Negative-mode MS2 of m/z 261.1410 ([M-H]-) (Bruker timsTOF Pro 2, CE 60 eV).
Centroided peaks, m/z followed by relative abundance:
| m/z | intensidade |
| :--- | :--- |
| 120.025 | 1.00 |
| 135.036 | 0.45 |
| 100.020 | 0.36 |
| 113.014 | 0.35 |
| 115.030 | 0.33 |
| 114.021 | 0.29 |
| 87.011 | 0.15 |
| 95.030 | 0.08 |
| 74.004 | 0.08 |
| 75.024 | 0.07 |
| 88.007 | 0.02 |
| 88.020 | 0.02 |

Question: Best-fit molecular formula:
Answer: C15H19FN2O
Question: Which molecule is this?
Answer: 2-[(2-cyclohexyl-2-hydroxyethyl)amino]-6-fluorobenzonitrile
Question: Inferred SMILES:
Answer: N#Cc1c(F)cccc1NCC(O)C1CCCCC1
